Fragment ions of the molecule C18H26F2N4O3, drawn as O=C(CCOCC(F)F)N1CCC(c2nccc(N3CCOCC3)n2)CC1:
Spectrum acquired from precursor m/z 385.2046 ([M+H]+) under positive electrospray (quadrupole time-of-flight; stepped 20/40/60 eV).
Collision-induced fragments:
95.031 [69][C3H5F2O+] 162.104 [22] 166.098 [23] 204.113 [32][C11H14N3O+] 206.129 [39][C11H16N3O+] 218.128 [38][C12H16N3O+] 220.144 [29][C12H18N3O+] 230.128 [21][C13H16N3O+] 232.145 [449][C13H18N3O+] 247.156 [122][C13H19N4O+] 249.171 [282][C13H21N4O+] 303.182 [440][C16H23N4O2+] 385.206 [999][C18H27F2N4O3+]
